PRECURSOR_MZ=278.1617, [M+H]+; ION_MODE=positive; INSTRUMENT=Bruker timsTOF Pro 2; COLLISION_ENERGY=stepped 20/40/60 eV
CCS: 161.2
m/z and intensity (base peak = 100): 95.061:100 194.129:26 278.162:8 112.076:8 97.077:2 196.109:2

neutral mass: 277.1539
precursor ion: C13H20N5O2+
fragments: 194.129 C10H16N3O+; 112.076 C6H10NO+; 95.061 C5H7N2+
formula: C13H19N5O2
rdbe: 7
groups: tertiary amine, morpholine, imidazole
smiles: Cc1noc(C2C(C)OCCN2Cc2nccn2C)n1
